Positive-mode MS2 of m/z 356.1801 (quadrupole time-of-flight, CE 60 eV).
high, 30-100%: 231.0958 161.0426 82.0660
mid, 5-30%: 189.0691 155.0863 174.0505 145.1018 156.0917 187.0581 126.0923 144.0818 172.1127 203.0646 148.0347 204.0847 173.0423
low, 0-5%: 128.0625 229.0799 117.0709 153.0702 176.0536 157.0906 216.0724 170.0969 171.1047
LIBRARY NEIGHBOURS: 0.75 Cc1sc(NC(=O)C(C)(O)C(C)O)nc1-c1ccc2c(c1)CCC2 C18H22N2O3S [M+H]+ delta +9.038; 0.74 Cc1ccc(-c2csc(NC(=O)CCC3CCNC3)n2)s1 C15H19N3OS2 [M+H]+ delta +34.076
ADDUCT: [M+H]+
FORMULA: C20H25N3OS
SMILES: Cc1sc(NC(=O)CCC2CCNC2)nc1-c1ccc2c(c1)CCC2
